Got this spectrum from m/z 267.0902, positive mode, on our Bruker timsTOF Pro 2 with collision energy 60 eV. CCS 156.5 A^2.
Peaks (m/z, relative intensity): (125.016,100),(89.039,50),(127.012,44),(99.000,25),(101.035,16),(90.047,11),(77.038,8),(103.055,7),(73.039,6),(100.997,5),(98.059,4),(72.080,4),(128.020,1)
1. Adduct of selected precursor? [M+H]+
2. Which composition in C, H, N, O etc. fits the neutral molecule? C13H15ClN2O2
3. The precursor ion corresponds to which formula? C13H16ClN2O2+
4. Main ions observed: 125.016 C7H6Cl+, 103.055 C8H7+, 101.035 C3H5N2O2+, 77.038 C6H5+, 73.039 C2H5N2O+
5. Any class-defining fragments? 125.016 = chlorobenzyl; 77.038 = phenyl
6. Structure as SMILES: CC(C)(CN1C(=O)CNC1=O)c1cccc(Cl)c1
